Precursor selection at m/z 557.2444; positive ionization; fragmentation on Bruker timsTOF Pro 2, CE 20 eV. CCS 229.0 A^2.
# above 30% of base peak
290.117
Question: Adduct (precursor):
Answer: [2M+Na]+
Question: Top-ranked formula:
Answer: C14H18FNO3
